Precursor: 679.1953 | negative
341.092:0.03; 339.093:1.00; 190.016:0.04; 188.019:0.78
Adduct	[2M-H]-
Neutral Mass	340.1005
Formula	C14H17FN4O3S
Precursor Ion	C28H33F2N8O6S2-
Fragments	339.093 C14H16FN4O3S-; 188.019 C7H7FNO2S-
Groups	sulfonamide, benzene ring, aryl fluoride
Smiles	C(NS(=O)(=O)c1cc(F)ccc1C)c1nnc(C2CCOC2)[nH]1
Instrument	Bruker timsTOF Pro 2
Collision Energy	stepped 20/40/60 eV
Ccs	240.8
